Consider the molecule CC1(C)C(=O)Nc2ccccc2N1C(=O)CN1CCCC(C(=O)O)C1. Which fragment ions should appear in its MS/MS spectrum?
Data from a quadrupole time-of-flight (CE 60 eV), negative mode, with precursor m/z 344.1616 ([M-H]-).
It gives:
175.086 (5, C10H11N2O-), 159.057 (25, C9H7N2O-), 157.077 (100, C10H9N2-), 140.071 (21, C7H10NO2-), 131.061 (52, C8H7N2-), 117.045 (96, C7H5N2-)
